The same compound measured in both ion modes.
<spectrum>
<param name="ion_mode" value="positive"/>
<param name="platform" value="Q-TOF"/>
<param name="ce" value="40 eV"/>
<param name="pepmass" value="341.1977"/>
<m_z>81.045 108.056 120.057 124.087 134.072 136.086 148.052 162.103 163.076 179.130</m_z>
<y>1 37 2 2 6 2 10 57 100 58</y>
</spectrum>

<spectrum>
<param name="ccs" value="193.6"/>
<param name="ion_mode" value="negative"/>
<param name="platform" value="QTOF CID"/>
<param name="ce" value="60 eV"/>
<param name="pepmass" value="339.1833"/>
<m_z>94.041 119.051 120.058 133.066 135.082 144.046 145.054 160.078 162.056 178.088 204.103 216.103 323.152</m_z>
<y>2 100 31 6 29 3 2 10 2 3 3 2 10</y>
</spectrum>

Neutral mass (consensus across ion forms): 340.1904 from 341.1977 as [M+H]+; 340.1906 from 339.1833 as [M-H]-
Write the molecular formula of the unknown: C19H24N4O2
Interpreted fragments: from the [M+H]+ precursor, 179.130 C9H15N4+, 163.076 C10H11O2+, 162.103 C9H12N3+, 134.072 C7H8N3+, 108.056 C5H6N3+
What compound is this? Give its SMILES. CC(C)c1ccc(C(=O)NC2CCN(c3cccnn3)CC2)c(O)c1
